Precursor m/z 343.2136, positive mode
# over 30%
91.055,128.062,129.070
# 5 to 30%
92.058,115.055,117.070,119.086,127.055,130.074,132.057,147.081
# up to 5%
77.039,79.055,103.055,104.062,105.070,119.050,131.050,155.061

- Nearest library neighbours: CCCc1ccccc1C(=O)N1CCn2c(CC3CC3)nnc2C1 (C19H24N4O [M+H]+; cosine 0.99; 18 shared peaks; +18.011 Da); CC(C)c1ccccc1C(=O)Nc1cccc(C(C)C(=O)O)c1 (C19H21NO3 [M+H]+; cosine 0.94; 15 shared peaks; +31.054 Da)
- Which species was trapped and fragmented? [M+H]+
- So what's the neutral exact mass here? 342.2056
- Chemical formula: C19H26N4O2
- What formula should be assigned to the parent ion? C19H27N4O2+
- Which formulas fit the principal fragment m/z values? 147.081 C10H11O+, 132.057 C7H6N3+, 129.070 C10H9+, 128.062 C10H8+, 127.055 C10H7+, 119.086 C9H11+, 117.070 C9H9+, 91.055 C7H7+
- Are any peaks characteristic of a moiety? 91.055 = benzyl/tropylium; 77.039 = phenyl
- Groups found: amide; benzene ring; piperidine
- Can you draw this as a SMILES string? CCCc1ccccc1C(=O)N1CCC(c2n[nH]c(=O)n2CC)CC1
- Which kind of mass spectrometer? Bruker timsTOF Pro 2
- CE: 60 eV
- Collision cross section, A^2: 188.2
